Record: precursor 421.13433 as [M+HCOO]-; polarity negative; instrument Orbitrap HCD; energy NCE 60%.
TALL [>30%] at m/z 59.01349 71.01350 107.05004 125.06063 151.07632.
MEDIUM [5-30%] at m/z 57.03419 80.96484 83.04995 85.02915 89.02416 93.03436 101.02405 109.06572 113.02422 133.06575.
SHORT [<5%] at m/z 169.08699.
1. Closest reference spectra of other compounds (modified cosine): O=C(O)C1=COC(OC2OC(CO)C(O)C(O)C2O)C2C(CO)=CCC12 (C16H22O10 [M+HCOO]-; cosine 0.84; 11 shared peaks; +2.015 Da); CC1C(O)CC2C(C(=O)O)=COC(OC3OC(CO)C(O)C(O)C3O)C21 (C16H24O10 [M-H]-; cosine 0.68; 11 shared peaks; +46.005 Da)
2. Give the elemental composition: C16H24O10
3. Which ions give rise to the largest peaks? 151.07632 C9H11O2-, 125.06063 C7H9O2-, 107.05004 C7H7O-, 101.02405 C4H5O3-, 89.02416 C3H5O3-, 83.04995 C5H7O-, 71.01350 C3H3O2-, 59.01349 C2H3O2-
4. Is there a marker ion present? 113.02422 = hexuronic-acid or hexose ring fragment; 59.01349 = acetate or sugar cross-ring ion
5. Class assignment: Prenol lipids / Terpene glycosides
6. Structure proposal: CC1(O)CCC2C(C(=O)O)=COC(OC3OC(CO)C(O)C(O)C3O)C21
7. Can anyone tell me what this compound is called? Mussaenosidic acid
8. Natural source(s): Cistanche tubulosa, Cistanche phelypaea and 14 more
